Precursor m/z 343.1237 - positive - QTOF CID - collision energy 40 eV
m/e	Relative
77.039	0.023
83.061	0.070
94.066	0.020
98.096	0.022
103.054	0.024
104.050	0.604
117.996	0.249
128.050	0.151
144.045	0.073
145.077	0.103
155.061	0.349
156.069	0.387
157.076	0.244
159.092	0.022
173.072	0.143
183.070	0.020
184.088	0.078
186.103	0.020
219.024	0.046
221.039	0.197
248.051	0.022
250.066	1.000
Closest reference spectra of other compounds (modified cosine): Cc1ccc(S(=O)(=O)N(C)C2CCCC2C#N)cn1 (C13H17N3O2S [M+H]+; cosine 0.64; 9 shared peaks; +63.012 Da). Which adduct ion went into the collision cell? [M+H]+. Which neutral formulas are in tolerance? C17H15F5N2 (+2.6 ppm), C17H18N4O2S (+4.0 ppm), C14H16F2N4O4 (+7.2 ppm), C17H21F2O3P (-9.4 ppm), C18H21ClF2O2 (-9.9 ppm); 77 CHNOPSFCl formulas within 10 ppm. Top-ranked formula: C17H18N4O2S. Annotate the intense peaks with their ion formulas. 250.066 C11H12N3O2S+; 221.039 C10H9N2O2S+; 219.024 C10H7N2O2S+; 157.076 C10H9N2+; 156.069 C10H8N2+; 155.061 C10H7N2+; 104.050 C7H6N+; 83.061 C4H7N2+. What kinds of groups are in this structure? nitrile; sulfonamide; benzene ring; pyrimidine. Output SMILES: CN(C(C)(C#N)C1CC1)S(=O)(=O)c1cnc(-c2ccccc2)nc1.
